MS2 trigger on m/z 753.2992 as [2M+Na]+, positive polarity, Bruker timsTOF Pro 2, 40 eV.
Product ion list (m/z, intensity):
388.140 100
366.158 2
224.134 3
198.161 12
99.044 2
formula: C21H20FN3O2
smiles: Cn1c(CNC(=O)C2CC23CCOc2ccc(F)cc23)nc2ccccc21
